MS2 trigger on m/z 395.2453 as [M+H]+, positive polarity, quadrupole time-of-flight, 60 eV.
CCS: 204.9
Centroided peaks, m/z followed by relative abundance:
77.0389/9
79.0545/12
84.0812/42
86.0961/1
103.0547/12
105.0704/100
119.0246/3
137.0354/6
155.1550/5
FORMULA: C23H30N4O2
GROUPS: tertiary amine; urea; benzene ring; pyridine; pyrrolidine
SMILES: O=C(Nc1ccc(OCCc2ccccc2)nc1)N1CCC(CN2CCCC2)C1
NAME: N-[6-(2-phenylethoxy)pyridin-3-yl]-3-[(pyrrolidin-1-yl)methyl]pyrrolidine-1-carboxamide
